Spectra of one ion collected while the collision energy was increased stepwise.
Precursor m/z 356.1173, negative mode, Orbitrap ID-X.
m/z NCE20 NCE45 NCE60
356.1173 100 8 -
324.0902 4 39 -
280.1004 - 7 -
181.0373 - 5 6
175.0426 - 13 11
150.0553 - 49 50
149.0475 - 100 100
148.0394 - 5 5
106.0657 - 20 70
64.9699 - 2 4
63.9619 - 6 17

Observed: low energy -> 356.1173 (C16H22NO6S-) base peak; high energy -> 149.0475 (C8H7NO2-) base peak.
- What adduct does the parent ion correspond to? [M-H]-
- Top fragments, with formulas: 324.0902 C15H18NO5S-, 175.0426 C7H11O3S-, 150.0553 C8H8NO2-, 149.0475 C8H7NO2-, 106.0657 C7H8N-, 63.9619 O2S-
- Which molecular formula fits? C16H23NO6S
- Can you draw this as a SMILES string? COC(CS(=O)(=O)Nc1ccc(C(=O)O)cc1C)C1CCOCC1
